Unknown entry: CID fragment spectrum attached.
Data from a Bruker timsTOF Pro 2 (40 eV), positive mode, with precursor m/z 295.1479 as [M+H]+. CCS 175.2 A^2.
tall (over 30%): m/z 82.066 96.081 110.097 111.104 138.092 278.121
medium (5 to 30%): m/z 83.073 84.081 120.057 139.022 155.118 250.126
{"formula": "C15H22N2O2S", "smiles": "CSc1ccc(OCCN2CCC(C(N)=O)CC2)cc1"}
